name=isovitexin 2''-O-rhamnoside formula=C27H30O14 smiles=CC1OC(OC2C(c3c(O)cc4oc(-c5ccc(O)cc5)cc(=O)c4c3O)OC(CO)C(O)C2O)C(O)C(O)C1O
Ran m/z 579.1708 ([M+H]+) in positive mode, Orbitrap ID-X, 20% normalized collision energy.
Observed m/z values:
data:
  71.0489: 6  # C4H7O+
  85.0282: 10  # C4H5O2+
  129.0544: 7  # C6H9O3+
  283.0609: 4  # C16H11O5+
  313.0707: 34  # C17H13O6+
  337.0706: 15  # C19H13O6+
  367.0812: 20  # C20H15O7+
  379.0814: 7  # C21H15O7+
  397.0923: 14  # C21H17O8+
  415.1027: 45  # C21H19O9+
  433.1128: 100  # C21H21O10+
